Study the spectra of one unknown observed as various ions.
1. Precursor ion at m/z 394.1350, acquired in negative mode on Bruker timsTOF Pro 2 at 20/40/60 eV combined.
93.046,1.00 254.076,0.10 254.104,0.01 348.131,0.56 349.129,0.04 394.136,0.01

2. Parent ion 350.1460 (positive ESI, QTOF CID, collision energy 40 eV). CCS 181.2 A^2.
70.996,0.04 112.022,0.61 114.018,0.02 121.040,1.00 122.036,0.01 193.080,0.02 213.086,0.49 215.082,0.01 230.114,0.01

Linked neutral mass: 349.1368 from 394.1350 as [M+HCOO]-, 349.1387 from 350.1460 as [M+H]+
Q: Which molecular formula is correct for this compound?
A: C16H20FN5OS
Q: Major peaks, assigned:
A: from the [M+HCOO]- precursor, 348.131 C16H19FN5OS-, 93.046 C5H5N2-
Q: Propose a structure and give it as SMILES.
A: Cc1nc(CN2CC(F)CC2CNC(=O)Nc2cccnc2)cs1
